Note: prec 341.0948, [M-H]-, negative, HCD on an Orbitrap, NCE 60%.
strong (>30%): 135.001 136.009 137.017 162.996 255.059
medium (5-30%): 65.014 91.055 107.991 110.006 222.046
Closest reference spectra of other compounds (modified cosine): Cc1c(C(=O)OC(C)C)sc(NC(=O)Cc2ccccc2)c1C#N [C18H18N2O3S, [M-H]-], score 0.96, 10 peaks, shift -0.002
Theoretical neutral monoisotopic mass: 342.1038
What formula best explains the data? C18H18N2O3S
What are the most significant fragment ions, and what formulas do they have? 137.017 C6H5N2S-; 136.009 C6H4N2S-; 135.001 C6H3N2S-; 107.991 C5H2NS-; 91.055 C7H7-
Identify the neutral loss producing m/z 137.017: C12H12O3
Propose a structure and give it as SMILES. CC1=C(C(=O)OCc2ccccc2)C(c2ccsc2)NC(=O)N1C
